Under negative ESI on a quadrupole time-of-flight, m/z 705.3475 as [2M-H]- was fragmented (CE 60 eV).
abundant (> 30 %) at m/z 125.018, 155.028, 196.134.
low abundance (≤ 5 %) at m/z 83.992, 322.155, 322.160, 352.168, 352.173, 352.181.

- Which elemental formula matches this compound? C17H27N3O3S
- Key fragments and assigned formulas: 196.134 C11H18NO2-; 155.028 C6H7N2OS-; 125.018 C5H5N2S-
- Tentative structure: CC1CC(C)(C)CC(CO)(NC(=O)Nc2nc3c(s2)COCC3)C1
